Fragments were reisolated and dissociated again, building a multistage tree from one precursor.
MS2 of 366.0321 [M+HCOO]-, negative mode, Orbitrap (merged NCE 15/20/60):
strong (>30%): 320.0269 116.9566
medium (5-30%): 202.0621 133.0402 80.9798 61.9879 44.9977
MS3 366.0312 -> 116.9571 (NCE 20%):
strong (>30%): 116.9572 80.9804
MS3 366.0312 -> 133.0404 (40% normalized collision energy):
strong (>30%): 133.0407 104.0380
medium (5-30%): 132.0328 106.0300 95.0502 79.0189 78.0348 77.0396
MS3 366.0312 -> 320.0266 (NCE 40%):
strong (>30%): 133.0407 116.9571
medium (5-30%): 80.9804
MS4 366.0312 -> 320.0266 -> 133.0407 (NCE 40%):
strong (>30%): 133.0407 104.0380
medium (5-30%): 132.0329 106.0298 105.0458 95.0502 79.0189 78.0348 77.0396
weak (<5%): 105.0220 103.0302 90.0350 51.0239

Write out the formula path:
C15H13ClN3O4S- -(C11H11N3O4)-> C4H2ClS-
C15H13ClN3O4S- -(C8H8ClNO3S)-> C7H5N2O-
C15H13ClN3O4S- -(CH2O2)-> C14H11ClN3O2S- -(C7H6ClNOS)-> C7H5N2O-
{"formula": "C14H12ClN3O2S", "smiles": "O=C(NCCn1cc(-c2ccoc2)cn1)c1ccc(Cl)s1"}
